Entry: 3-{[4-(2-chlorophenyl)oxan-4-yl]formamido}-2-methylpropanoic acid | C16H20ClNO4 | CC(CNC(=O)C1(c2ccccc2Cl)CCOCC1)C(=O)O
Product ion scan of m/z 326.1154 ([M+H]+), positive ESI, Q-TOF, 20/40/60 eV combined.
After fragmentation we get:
125.0159 <58%> = C7H6Cl+, 130.0783 <14%> = C10H10+, 142.0783 <16%> = C11H10+, 151.0316 <22%> = C9H8Cl+, 177.0473 <14%> = C11H10Cl+, 195.0580 <100%> = C11H12ClO+, 308.1045 <19%> = C16H19ClNO3+, 326.1157 <18%> = C16H21ClNO4+
